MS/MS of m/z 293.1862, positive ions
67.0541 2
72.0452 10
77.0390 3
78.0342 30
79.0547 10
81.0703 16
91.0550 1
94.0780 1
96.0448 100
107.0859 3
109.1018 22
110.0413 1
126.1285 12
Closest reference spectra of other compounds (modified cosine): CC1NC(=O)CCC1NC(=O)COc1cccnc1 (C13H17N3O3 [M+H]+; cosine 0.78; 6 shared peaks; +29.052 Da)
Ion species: [M+H]+
Formulas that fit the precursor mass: C16H24N2O3 (+0.8 ppm), C14H26F2N2S (+1.5 ppm), C13H25FN2O4 (-3.1 ppm); 14 CHNOPSFCl formulas within 10 ppm
What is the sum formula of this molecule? C16H24N2O3
Annotate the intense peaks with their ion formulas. 126.1285 C8H16N+, 109.1018 C8H13+, 107.0859 C8H11+, 96.0448 C5H6NO+, 81.0703 C6H9+, 79.0547 C6H7+, 78.0342 C5H4N+, 72.0452 C3H6NO+
Substructure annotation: amide, alcohol, pyridine
Structure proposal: CC1(C)CCCC1(CO)NC(=O)CCn1ccccc1=O
Instrument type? Bruker timsTOF Pro 2
CE: 60 eV
CCS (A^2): 170.5
